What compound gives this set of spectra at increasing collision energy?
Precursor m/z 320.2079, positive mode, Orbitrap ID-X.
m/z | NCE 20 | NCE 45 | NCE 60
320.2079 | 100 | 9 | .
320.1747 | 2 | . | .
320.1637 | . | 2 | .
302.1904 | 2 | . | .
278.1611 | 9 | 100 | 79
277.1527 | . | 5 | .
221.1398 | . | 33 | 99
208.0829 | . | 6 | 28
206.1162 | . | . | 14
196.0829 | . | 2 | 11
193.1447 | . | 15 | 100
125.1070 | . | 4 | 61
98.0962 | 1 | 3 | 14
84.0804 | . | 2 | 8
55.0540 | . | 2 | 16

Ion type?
[M+H]+
Give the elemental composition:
C16H25N5O2
Putative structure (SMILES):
CCCn1c(N2CCCCCC2)nc2c1c(=O)n(C)c(=O)n2C
